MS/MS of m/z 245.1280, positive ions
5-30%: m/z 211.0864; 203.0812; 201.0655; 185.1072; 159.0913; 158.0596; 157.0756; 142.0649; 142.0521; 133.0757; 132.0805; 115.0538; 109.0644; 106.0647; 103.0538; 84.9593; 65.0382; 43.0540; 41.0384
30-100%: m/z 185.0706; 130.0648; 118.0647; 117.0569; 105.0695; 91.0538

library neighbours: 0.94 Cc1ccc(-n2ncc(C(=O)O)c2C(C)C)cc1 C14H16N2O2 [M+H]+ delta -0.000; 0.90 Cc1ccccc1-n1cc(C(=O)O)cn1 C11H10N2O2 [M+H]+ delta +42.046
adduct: [M+H]+
formula: C14H16N2O2
fragments: 185.1072 C12H13N2+; 185.0706 C11H9N2O+; 159.0913 C10H11N2+; 157.0756 C10H9N2+; 142.0649 C10H8N+; 91.0538 C7H7+; 43.0540 C3H7+; 41.0384 C3H5+
groups: carboxylic acid; benzene ring; pyrazole
smiles: Cc1ccccc1-n1ncc(C(=O)O)c1C(C)C
instrument: Orbitrap ID-X
collision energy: 60% (normalized)
